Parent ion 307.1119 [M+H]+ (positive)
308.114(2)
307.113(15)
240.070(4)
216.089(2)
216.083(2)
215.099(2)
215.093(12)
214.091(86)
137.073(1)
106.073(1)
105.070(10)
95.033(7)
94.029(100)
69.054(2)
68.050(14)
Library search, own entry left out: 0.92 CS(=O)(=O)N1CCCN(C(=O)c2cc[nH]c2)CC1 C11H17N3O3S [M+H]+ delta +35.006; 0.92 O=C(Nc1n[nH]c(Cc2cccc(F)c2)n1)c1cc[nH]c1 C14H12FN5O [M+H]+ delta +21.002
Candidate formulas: C15H18N2O3S (+2.6 ppm), C17H16F2O3 (-6.9 ppm), C15H21ClF2S (+8.4 ppm); 53 CHNOPSFCl formulas within 10 ppm
Give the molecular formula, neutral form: C15H18N2O3S
Major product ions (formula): 240.070 C11H14NO3S+, 214.091 C10H16NO2S+, 105.070 C8H9+, 94.029 C5H4NO+, 68.050 C4H6N+
SMILES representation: O=C(NCCS(=O)(=O)CCc1ccccc1)c1ccc[nH]1
Instrument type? Bruker timsTOF Pro 2
Collision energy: 20 eV
Collision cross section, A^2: 169.4
